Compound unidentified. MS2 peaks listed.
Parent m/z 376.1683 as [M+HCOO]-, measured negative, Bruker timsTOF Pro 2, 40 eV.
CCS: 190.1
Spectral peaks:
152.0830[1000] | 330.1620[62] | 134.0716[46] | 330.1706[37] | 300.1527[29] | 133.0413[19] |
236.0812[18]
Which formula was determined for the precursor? C19H23FN3O4-. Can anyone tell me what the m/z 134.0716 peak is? C7H8N3-. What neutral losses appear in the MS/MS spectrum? CH2O2 (formic acid from the adduct) to 330.1620. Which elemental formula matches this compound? C18H22FN3O2. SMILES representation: Cn1nccc1CCC(=O)NCC1CCOC1c1ccc(F)cc1.
